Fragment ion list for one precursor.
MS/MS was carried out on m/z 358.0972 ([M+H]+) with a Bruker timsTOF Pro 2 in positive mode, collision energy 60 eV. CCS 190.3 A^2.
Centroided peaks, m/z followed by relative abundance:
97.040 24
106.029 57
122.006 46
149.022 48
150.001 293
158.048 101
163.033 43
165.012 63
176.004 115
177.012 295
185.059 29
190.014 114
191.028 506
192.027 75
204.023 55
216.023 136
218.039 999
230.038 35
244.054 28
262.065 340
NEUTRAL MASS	357.0896
FRAGMENTS	262.065 C12H12N3O2S+; 218.039 C10H8N3OS+; 216.023 C10H6N3OS+; 191.028 C9H7N2OS+; 177.012 C8H5N2OS+
FORMULA	C16H15N5O3S
RDBE	12
SMILES	O=C(Nc1ccc2nc(N3CCOCC3)sc2c1)c1ccc(=O)[nH]n1
NAME	N-[2-(morpholin-4-yl)-1,3-benzothiazol-6-yl]-6-oxo-1,6-dihydropyridazine-3-carboxamide
